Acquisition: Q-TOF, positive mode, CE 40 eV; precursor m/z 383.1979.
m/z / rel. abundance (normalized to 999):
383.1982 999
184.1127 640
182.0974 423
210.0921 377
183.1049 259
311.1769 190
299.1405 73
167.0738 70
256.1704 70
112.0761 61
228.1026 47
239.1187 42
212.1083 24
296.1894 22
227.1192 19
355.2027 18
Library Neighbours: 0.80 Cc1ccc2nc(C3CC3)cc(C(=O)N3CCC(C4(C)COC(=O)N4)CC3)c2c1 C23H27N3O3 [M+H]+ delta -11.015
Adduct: [M+H]+
Formula: C22H26N2O4
Fragments: 210.0921 C14H12NO+, 184.1127 C13H14N+, 182.0974 C13H12N+
Smiles: Cc1ccc2nc(C3CC3)cc(C(=O)N(CCC(=O)O)CC3CCCO3)c2c1
